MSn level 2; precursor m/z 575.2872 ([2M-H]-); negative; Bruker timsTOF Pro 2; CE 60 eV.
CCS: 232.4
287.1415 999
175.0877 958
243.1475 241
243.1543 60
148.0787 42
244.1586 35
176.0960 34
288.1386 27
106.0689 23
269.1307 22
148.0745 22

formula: C16H20N2O3
precursor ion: C32H39N4O6-
fragments: 287.1415 C16H19N2O3-, 176.0960 C10H12N2O-, 175.0877 C10H11N2O-, 148.0787 C9H10NO-
rdbe: 8
smiles: Cc1cnc(C(=O)NC2CC3CC(C(=O)O)CC32)cc1C
